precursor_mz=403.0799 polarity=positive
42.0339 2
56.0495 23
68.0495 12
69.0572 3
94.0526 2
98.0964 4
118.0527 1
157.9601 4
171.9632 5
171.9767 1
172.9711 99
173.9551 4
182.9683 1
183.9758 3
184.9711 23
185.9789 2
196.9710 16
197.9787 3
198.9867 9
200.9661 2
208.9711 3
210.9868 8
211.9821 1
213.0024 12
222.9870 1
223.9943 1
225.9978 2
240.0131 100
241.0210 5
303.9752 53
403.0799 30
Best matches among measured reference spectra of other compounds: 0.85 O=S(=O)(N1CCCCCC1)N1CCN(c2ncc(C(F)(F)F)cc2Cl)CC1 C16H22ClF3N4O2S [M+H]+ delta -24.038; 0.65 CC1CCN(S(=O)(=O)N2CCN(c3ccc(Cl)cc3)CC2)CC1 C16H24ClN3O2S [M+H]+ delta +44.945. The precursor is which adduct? [M+H]+. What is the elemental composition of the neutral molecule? C15H23BrN4O2S. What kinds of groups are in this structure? sulfonamide; pyridine; piperidine; piperazine; aryl bromide. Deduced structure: Brc1ccc(N2CCN(S(=O)(=O)N3CCC(C)CC3)CC2)nc1. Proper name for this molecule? 1-(5-bromopyridin-2-yl)-4-[(4-methylpiperidin-1-yl)sulfonyl]piperazine. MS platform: Orbitrap ID-X. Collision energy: merged NCE 20/30/60.
